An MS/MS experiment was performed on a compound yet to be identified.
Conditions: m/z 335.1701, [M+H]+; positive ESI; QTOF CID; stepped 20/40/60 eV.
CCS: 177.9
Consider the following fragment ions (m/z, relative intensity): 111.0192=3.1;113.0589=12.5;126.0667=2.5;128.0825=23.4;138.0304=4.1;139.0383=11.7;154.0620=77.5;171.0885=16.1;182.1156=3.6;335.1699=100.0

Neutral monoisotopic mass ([M+H]+): 335.1701 - 1.0073 = 334.1628 Da
Taking C14H21F3N4O2 from the 35 candidates at 10 ppm (+3.5 ppm error, RDBE 5).
Breaking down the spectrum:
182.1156 C8H15F3N+, loss of C6H7N3O2
171.0885 C6H11N4O2+, loss of C8H11F3
154.0620 C6H8N3O2+, loss of C8H14F3N
138.0304 C5H4N3O2+, loss of C9H18F3N
128.0825 C5H10N3O+, loss of C9H12F3NO
Cleaved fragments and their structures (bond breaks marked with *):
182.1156 *NC1CCCCC1CC(F)(F)F
171.0885 *NC(=O)Nc1cc(OC)n(C)n1
154.0620 *C(=O)Nc1cc(OC)n(C)n1
128.0825 *Nc1cc(OC)n(C)n1
Identified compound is 3-(5-methoxy-1-methyl-1H-pyrazol-3-yl)-1-[(1S,2S)-2-(2,2,2-trifluoroethyl)cyclohexyl]urea; C14H21F3N4O2; Cn1nc(NC(=O)NC2CCCCC2CC(F)(F)F)cc1OC
